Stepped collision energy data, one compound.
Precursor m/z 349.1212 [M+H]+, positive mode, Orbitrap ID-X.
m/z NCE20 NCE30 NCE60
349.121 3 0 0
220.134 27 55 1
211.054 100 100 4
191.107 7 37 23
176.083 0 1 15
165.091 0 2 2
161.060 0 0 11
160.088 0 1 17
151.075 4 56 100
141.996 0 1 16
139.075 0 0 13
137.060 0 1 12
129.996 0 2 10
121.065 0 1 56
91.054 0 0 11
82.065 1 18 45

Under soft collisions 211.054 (C9H11N2O2S+) leads; under hard collisions 151.075 (C9H11O2+) leads.
FRAGMENTS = 220.134 C13H18NO2+, 211.054 C9H11N2O2S+, 191.107 C12H15O2+, 176.083 C11H12O2+, 161.060 C10H9O2+, 160.088 C11H12O+, 151.075 C9H11O2+, 141.996 C5H4NO2S+
FORMULA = C17H20N2O4S
SMILES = COc1ccc(C2CCCN2Cc2nc(C(=O)O)cs2)c(OC)c1
